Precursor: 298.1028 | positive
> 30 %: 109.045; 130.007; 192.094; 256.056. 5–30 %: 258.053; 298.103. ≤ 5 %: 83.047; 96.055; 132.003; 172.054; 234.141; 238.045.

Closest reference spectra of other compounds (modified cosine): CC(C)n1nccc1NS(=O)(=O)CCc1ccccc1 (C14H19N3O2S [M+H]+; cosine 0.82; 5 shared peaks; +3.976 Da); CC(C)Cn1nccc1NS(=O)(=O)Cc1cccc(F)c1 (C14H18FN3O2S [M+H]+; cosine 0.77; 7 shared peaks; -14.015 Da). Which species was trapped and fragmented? [M+H]+. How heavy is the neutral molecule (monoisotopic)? 297.0947. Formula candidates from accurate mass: C13H16FN3O2S (+2.7 ppm), C9H16FN3O7 (-5.7 ppm), C10H20NO7P (-7.5 ppm), C6H16F4N5O2P (-7.6 ppm); 34 CHNOPSFCl formulas within 10 ppm. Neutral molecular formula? C13H16FN3O2S. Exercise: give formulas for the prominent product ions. 256.056 C10H11FN3O2S+; 130.007 C3H4N3OS+; 109.045 C7H6F+. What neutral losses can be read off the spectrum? C3H6 (propene) to 256.056. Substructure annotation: sulfonamide, benzene ring, pyrazole, aryl fluoride. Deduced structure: n1(C(C)C)nccc1NS(=O)(=O)Cc1cccc(F)c1. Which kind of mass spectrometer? Bruker timsTOF Pro 2. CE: 20 eV. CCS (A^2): 162.4.
